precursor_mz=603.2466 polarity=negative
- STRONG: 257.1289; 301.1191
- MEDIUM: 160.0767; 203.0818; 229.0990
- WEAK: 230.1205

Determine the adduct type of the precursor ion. [2M-H]-. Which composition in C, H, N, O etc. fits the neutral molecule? C16H18N2O4. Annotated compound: (1s,3s)-3-[4-(2-oxopyrrolidin-1-yl)benzamido]cyclobutane-1-carboxylic acid. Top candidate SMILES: O=C(NC1CC(C(=O)O)C1)c1ccc(N2CCCC2=O)cc1. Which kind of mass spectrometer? Bruker timsTOF Pro 2. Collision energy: 60 eV. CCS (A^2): 240.7.
